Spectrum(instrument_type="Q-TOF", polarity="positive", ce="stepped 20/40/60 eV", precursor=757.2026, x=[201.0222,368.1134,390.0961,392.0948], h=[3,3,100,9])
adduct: [2M+Na]+
formula: C15H20F3NO4S
